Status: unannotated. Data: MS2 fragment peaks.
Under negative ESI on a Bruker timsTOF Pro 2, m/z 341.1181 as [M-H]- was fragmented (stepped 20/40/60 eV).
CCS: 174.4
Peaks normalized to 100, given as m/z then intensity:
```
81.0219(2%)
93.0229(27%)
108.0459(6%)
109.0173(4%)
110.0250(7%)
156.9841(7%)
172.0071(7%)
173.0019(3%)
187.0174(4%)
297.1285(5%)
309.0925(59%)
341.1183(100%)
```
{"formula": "C15H22N2O5S", "smiles": "C(=O)(O)CCCC1CCCCN1S(=O)(=O)c1cncc(OC)c1"}
